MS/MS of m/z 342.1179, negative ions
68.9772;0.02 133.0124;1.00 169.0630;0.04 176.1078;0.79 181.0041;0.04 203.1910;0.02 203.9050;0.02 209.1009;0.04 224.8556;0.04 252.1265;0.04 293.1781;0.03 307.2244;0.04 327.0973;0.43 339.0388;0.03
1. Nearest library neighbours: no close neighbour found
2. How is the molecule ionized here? [M-H]-
3. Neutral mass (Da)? 343.1242
4. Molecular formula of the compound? C19H21NO3S
5. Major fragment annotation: 327.0973 C18H17NO3S-; 176.1078 C11H14NO-; 133.0124 C8H5S-
6. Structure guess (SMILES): CC(NC(=O)C12CCC(C(=O)O)(CC1)C2)c1cc2ccccc2s1
7. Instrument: Bruker timsTOF Pro 2
8. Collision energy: 40 eV
9. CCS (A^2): 206.5
